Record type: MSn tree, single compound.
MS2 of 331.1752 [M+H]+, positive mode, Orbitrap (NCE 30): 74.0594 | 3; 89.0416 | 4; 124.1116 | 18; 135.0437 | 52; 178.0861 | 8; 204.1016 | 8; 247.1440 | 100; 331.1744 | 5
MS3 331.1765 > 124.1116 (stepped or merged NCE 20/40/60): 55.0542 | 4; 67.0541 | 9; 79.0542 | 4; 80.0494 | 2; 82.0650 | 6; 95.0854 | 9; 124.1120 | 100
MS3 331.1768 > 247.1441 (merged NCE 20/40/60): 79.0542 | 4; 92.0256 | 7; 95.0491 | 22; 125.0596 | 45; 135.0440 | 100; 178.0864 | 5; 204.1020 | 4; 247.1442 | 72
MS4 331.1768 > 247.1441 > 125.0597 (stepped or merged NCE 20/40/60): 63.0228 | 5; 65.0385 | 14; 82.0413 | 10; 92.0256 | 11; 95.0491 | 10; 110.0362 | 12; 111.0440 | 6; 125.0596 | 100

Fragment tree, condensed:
C17H23N4O3+ -(C3H4N2O)-> C14H19N2O2+
{"formula": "C17H22N4O3", "smiles": "COc1cccc(C(=O)N2CCN(C(C)c3nc(C)no3)CC2)c1", "name": "1-(3-methoxybenzoyl)-4-[1-(3-methyl-1,2,4-oxadiazol-5-yl)ethyl]piperazine"}
